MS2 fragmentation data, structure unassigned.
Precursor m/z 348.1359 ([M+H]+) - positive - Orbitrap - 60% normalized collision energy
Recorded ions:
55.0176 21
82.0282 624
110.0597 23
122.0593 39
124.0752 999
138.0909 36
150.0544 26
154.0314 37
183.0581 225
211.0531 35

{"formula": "C17H21N3O3S", "smiles": "CCCc1cc(=O)nc(SCC(=O)Nc2ccc(OCC)cc2)[nH]1"}
